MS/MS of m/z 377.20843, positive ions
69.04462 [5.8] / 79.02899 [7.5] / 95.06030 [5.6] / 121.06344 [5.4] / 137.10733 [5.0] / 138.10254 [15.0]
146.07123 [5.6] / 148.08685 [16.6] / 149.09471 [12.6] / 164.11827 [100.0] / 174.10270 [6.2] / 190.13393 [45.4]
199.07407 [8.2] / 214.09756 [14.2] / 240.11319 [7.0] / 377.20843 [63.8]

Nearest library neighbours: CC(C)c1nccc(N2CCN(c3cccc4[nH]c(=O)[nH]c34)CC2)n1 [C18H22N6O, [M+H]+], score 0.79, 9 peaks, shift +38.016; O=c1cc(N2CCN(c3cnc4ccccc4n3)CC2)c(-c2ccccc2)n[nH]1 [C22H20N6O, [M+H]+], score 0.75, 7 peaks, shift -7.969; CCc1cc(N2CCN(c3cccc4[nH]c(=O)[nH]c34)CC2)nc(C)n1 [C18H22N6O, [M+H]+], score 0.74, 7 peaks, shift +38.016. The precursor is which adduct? [M+H]+. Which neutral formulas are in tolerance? C21H24N6O (0.0 ppm), C19H33ClO5 (-1.3 ppm), C15H29ClF4N4 (-1.4 ppm), C13H28N8O3S (+1.7 ppm), C11H30F2N8S2 (+2.3 ppm); 30 CHNOPSFCl formulas within 5 ppm. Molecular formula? C21H24N6O. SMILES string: CC(C)c1nccc(N2CCN(c3cc(=O)[nH]nc3-c3ccccc3)CC2)n1. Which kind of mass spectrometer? Orbitrap ID-X, MSn scans merged into one pseudo-MS2. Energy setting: merged NCE 20/40/45/60.
